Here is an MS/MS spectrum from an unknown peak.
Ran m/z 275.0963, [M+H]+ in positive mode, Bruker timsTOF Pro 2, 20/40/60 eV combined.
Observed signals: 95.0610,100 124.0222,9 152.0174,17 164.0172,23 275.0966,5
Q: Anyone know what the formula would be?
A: C13H14N4OS
Q: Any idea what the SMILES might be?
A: Cn1cc(CNCc2cnc(-c3ccco3)s2)cn1
